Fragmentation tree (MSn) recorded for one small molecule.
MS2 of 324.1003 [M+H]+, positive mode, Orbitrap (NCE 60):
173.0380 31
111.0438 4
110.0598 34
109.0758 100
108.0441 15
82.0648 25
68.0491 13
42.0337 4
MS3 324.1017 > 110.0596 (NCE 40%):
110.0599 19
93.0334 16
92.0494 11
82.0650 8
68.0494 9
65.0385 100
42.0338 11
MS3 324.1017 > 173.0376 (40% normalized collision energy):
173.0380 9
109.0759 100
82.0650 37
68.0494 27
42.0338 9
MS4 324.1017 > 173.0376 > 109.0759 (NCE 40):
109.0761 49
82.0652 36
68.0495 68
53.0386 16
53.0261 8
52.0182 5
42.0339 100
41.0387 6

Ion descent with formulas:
C14H18N3O4S+ -(C8H10N2O3S)-> C6H8NO+
C14H18N3O4S+ -(C8H9NO2)-> C6H9N2O2S+ -(O2S)-> C6H9N2+
{"formula": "C14H17N3O4S", "smiles": "CC1=NS(=O)(=O)NC(C)=C1CCC(=O)Nc1ccc(O)cc1"}
